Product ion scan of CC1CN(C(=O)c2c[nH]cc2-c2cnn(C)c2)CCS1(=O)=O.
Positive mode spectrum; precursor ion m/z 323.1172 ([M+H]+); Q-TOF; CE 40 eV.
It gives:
over 30%: [174.067 [C9H8N3O+]]
5 to 30%: [119.061 [C7H7N2+]	133.040 [C7H5N2O+]	146.072 [C8H8N3+]	159.043]
CCS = 171.9
